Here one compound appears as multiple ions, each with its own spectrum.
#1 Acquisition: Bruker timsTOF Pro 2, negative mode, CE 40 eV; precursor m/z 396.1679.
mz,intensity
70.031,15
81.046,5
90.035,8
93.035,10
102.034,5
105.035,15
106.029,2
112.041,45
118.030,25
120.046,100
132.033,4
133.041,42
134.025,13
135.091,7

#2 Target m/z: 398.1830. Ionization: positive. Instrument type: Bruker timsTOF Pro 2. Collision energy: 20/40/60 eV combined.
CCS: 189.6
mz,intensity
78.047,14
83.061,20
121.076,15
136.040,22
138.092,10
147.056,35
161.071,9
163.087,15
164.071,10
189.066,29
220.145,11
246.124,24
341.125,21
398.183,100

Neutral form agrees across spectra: 397.1752 from 396.1679 as [M-H]-; 397.1757 from 398.1830 as [M+H]+.
Formula	C20H23N5O4
Fragments	from the [M+H]+ precursor, 341.125 C17H17N4O4+; 246.124 C13H16N3O2+; 189.066 C10H9N2O2+; 147.056 C8H7N2O+; 136.040 C7H6NO2+
Smiles	Cn1nccc1C1C(C(=O)NCc2ccccc2[N+](=O)[O-])CCC(=O)N1C1CC1
